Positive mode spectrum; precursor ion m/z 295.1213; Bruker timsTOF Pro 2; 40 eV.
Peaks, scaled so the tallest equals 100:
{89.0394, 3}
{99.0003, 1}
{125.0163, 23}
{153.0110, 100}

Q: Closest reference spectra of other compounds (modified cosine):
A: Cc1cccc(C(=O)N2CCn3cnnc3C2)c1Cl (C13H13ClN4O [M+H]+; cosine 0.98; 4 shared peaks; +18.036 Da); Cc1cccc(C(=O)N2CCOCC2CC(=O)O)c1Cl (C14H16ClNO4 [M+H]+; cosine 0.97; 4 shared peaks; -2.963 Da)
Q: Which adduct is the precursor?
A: [M+H]+
Q: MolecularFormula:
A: C15H19ClN2O2
Q: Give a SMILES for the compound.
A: CC(=O)NCC1CCN(C(=O)c2ccc(C)cc2Cl)C1
